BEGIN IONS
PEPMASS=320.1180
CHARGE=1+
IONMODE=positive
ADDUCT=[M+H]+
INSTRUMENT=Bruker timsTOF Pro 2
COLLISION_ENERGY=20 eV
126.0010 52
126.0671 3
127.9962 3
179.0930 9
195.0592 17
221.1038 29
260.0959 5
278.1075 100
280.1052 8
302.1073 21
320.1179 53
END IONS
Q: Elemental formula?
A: C14H17N5O2S
Q: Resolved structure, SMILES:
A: n1csc(C(=O)N2CCC(n3ccc(NC(C)=O)n3)C2)c1C
